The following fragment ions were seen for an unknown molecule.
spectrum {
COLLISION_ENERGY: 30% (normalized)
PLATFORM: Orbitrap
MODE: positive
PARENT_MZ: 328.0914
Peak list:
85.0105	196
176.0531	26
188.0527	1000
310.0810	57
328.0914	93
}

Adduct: [M+H]+
Precursor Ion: C17H15FN3OS+
Fragments: 310.0810 C17H13FN3S+; 188.0527 C11H10NS+
Formula: C17H14FN3OS
Smiles: O=C(NCCc1csc(-c2ccccc2)n1)c1ccc(F)cn1
